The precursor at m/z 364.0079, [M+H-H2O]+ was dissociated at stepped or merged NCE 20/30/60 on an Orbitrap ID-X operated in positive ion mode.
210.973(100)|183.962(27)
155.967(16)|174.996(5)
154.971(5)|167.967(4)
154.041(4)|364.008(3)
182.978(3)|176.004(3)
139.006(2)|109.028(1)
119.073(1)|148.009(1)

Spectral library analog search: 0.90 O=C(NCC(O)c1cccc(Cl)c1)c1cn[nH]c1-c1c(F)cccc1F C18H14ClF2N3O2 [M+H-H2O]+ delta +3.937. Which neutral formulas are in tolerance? C16H13Cl2N3O2S (+1.7 ppm), C10H17ClFNO7S2 (-1.9 ppm), C20H10ClFNO2P (-2.6 ppm), C10H9ClFN5O8 (-3.1 ppm); 88 CHNOPSFCl formulas within 5 ppm. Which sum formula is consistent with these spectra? C16H13Cl2N3O2S. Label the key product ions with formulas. 210.973 C8H4ClN2OS+; 174.996 C8H3N2OS+; 167.967 C7H3ClNS+. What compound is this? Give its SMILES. O=C(NCC(O)c1cccc(Cl)c1)c1cn[nH]c1-c1ccc(Cl)s1.
